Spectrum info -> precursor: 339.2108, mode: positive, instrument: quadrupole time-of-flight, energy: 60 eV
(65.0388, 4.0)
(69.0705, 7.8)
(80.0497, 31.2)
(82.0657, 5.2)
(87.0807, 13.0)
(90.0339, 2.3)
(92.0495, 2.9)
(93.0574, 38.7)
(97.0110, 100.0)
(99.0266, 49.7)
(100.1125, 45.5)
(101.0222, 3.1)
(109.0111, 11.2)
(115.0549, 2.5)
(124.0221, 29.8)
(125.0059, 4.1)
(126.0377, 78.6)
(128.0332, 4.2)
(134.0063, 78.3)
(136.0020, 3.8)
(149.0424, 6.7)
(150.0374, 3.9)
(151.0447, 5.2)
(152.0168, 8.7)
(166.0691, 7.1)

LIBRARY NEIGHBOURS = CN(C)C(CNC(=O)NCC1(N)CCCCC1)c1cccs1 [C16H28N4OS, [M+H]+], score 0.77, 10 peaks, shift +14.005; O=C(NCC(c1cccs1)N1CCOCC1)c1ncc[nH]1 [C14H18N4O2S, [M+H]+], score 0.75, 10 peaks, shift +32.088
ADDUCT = [M+H]+
FORMULA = C18H30N2O2S
FRAGMENTS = 134.0063 C7H4NS+, 126.0377 C6H8NS+, 124.0221 C6H6NS+, 100.1125 C6H14N+, 99.0266 C5H7S+, 97.0110 C5H5S+, 93.0574 C6H7N+, 80.0497 C5H6N+
SMILES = CC1CCN(C(CNC(=O)C(C)(O)C(C)C)c2cccs2)CC1
